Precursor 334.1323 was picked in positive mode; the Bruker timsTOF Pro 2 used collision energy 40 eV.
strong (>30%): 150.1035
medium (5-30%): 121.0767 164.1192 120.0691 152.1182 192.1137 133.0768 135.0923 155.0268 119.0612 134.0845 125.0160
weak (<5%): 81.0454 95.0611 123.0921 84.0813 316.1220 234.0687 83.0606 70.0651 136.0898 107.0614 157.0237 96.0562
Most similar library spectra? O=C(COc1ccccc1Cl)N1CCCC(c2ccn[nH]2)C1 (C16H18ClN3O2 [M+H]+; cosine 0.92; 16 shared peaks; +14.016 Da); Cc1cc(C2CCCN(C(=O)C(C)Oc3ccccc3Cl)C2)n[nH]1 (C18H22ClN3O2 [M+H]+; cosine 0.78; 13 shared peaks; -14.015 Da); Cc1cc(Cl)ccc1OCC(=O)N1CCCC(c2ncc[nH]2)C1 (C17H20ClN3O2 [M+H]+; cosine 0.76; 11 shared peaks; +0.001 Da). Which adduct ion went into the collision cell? [M+H]+. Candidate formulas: C14H23NO6S (+1.2 ppm), C17H20ClN3O2 (+1.9 ppm), C14H24Cl2F3N (+3.7 ppm), C13H26Cl2FNO3 (-7.1 ppm); 59 CHNOPSFCl formulas within 10 ppm. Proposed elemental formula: C17H20ClN3O2. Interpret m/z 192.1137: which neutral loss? C7H7ClO. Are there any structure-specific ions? 125.0160 = chlorobenzyl. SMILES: N1(C(=O)COc2cccc(Cl)c2C)CCCC(c2ccn[nH]2)C1.
